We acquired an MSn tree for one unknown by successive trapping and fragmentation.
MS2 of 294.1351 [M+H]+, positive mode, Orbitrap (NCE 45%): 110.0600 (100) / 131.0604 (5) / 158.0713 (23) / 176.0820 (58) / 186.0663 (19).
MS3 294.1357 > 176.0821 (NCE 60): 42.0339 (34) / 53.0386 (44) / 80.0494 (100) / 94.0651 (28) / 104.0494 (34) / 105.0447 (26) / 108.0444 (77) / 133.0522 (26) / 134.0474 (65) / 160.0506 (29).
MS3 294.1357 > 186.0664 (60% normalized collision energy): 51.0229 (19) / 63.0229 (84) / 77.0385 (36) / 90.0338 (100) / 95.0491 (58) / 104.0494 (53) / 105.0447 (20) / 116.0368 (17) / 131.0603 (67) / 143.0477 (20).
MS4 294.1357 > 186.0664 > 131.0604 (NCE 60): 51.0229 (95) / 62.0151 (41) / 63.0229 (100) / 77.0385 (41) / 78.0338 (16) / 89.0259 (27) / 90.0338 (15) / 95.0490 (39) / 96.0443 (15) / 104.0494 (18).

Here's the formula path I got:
C16H16N5O+ -(C6H8N2)-> C10H8N3O+ -(C2HNO)-> C8H7N2+
Formula: C16H15N5O
Smiles: Cc1cc(NC(=O)c2cncc(-c3cnn(C)c3)c2)ccn1
